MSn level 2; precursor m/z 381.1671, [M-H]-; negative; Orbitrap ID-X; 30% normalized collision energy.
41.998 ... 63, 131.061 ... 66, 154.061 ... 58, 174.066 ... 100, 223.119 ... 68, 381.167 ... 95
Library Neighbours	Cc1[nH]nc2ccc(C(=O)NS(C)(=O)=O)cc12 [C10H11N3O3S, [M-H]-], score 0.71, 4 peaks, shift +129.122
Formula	C19H22N6O3
Smiles	Cn1c(N2CCC(NC(=O)Cn3cnc4ccccc43)C2)cc(=O)n(C)c1=O
